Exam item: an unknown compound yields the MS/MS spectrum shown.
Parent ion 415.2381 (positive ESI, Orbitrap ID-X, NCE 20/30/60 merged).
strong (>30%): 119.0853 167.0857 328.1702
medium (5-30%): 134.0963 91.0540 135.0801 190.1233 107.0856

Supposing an [M+H]+ ion, M works out to 415.2381 - 1.0073 = 414.2308 Da.
formula_candidates=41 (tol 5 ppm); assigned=C27H30N2O2; error=+0.2 ppm; rdbe=14
Fragment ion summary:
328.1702 C23H22NO+, loss of C4H9NO
190.1233 C12H16NO+, loss of C15H15NO
167.0857 C13H11+, loss of C14H20N2O2
134.0963 C9H12N+, loss of C18H19NO2
119.0853 C9H11+, loss of C18H20N2O2
107.0856 C8H11+, loss of C19H20N2O2
91.0540 C7H7+, loss of C20H24N2O2; benzyl/tropylium
The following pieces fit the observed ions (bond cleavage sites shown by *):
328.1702 *CC(c1ccccc1)N(C)C(=O)C(c1ccccc1)c1ccccc1
190.1233 *C(CN1CCC(O)C1)c1ccccc1
167.0857 *C(c1ccccc1)c1ccccc1
134.0963 *CC(c1ccccc1)N(*)C
Hit: Asimadoline, C27H30N2O2, c1cccc(C(C(=O)N(C)C(CN2CCC(O)C2)c2ccccc2)c2ccccc2)c1
